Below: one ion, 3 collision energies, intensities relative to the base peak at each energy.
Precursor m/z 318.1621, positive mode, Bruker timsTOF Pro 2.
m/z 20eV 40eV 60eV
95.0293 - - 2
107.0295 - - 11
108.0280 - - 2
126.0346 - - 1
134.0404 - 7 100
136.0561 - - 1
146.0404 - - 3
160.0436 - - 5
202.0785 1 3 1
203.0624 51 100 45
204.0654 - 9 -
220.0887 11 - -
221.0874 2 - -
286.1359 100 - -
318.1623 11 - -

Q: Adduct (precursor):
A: [M+H]+
Q: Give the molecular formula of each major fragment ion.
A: 286.1359 C16H17FN3O+; 220.0887 C11H11FN3O+; 203.0624 C11H8FN2O+
Q: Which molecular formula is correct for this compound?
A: C17H20FN3O2
Q: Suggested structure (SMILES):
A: COC1CCCC1NC(=O)c1cc(-c2ccc(F)cc2)n(C)n1
Q: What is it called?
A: rac-5-(4-fluorophenyl)-N-[(1R,2R)-2-methoxycyclopentyl]-1-methyl-1H-pyrazole-3-carboxamide
